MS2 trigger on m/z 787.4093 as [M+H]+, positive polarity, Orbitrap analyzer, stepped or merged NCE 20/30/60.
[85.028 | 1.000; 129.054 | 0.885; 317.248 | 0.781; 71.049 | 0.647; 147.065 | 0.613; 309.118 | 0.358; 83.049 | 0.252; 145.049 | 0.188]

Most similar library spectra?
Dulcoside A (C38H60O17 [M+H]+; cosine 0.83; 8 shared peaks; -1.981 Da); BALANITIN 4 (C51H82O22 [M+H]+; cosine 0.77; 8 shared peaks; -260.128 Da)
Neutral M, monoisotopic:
786.4038
Predicted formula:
C39H62O16
Top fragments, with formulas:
317.248 C21H33O2+; 309.118 C12H21O9+; 147.065 C6H11O4+; 145.049 C6H9O4+; 129.054 C6H9O3+; 85.028 C4H5O2+; 83.049 C5H7O+; 71.049 C4H7O+
Chemical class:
Lipids and lipid-like molecules > Steroids and steroid derivatives > Steroidal glycosides
Write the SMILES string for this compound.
C(O)C1OC(OC2CCC3(C)C(CCC4C5CC=C(C(C)=O)C5(C)CCC43)C2)C(OC2OC(CO)C(O)C(O)C2O)C(O)C1OC1OC(C)C(O)C(O)C1O
